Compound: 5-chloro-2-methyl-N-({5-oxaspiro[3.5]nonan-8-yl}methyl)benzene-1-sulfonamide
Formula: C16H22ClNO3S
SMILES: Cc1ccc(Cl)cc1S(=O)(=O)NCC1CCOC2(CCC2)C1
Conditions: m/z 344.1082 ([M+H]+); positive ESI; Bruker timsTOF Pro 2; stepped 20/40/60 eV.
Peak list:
125.016 / 100 "C7H6Cl+"; 93.070 / 55 "C7H9+"; 95.086 / 52 "C7H11+"; 79.054 / 40 "C6H7+"; 155.131 / 34 "C9H17NO+"; 218.004 / 34 "C8H9ClNO2S+"; 109.102 / 33 "C8H13+"
CCS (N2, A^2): 170.3
